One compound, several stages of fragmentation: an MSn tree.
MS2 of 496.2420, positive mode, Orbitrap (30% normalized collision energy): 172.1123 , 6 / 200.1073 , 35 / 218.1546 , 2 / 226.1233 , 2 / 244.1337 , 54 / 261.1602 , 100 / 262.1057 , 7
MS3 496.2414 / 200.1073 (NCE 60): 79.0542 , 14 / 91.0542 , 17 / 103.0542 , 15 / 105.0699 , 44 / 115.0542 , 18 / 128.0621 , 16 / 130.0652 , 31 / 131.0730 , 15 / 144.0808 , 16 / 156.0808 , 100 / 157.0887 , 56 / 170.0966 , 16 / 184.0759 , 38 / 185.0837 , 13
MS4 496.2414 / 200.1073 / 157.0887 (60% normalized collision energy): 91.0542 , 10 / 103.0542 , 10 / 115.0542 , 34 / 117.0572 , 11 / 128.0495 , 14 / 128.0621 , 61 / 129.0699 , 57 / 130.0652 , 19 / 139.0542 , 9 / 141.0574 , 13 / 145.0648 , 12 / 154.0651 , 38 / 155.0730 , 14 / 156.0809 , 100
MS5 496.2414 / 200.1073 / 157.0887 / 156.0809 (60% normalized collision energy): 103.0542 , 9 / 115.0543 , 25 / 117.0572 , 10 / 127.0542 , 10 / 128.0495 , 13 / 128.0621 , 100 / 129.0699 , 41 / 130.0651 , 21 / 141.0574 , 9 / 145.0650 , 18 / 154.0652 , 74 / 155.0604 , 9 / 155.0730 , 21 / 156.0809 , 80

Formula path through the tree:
C25H33F3N3O4+, minus C12H19F3N2O3 gives C13H14NO+, minus C2H3O gives C11H11N+, minus H gives C11H10N+
Adduct: [M+H]+
Formula: C25H32F3N3O4
Class: Organoheterocyclic compounds > Indoles and derivatives > Indolecarboxylic acids and derivatives
Smiles: CC(Cc1cc2c(c(C(N)=O)c1)N(CCCO)CC2)NCCOc1ccccc1OCC(F)(F)F
Name: Silodosin
